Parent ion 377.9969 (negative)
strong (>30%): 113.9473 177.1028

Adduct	[M-H]-
Candidate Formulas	C13H9N5O5S2 (-0.9 ppm), C10H13ClF2NO8P (+1.7 ppm), C13H13Cl2FN3O3P (-3.7 ppm), C12H12F2N3O3PS2 (+4.2 ppm); 86 CHNOPSFCl formulas within 5 ppm
Formula	C13H9N5O5S2
Precursor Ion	C13H8N5O5S2-
Fragments	113.9473 C3NS2-
Class	Aryl thioethers
Name	BI-78D3
Smiles	O=c1[nH]nc(Sc2ncc([N+](=O)[O-])s2)n1-c1ccc2c(c1)OCCO2
Instrument	Orbitrap ID-X
Collision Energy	60% (normalized)
